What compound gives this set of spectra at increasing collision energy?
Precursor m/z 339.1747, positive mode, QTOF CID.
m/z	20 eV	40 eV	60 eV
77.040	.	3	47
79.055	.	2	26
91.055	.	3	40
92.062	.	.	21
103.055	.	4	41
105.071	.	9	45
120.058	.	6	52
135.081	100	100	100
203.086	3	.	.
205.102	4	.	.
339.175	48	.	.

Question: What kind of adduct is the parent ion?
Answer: [M+H]+
Question: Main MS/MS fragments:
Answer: 135.081 C9H11O+, 120.058 C8H8O+, 105.071 C8H9+, 103.055 C8H7+, 92.062 C7H8+, 91.055 C7H7+, 79.055 C6H7+, 77.040 C6H5+
Question: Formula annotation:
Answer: C17H26N2O3S
Question: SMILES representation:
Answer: COc1cc(CN2CCC(S(=O)(=O)N3CCCC3)C2)ccc1C
